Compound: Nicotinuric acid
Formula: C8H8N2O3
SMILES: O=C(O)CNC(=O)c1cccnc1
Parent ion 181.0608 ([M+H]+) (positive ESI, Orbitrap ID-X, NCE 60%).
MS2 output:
135.0549:47[C7H7N2O+] 117.0444:12[C7H5N2+] 108.0440:25[C6H6NO+] 107.0600:42[C6H7N2+] 96.0440:24 80.0491:86[C5H6N+] 79.0412:100[C5H5N+] 78.0334:14[C5H4N+]
